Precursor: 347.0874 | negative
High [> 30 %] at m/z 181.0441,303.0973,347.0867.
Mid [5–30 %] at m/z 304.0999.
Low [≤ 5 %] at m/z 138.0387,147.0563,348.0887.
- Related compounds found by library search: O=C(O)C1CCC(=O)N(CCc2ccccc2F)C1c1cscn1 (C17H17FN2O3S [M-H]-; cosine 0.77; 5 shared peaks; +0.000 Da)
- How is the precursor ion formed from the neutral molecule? [M-H]-
- Neutral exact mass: 348.0944
- Which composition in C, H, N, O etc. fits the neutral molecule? C17H17FN2O3S
- Which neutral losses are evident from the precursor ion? CO2 (carbon dioxide) to 303.0973
- Enter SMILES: O=C(O)C1CCC(=O)N(CCc2cccc(F)c2)C1c1cscn1
- Instrument: Bruker timsTOF Pro 2
- Which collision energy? 20 eV
- Collision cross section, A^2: 191.0
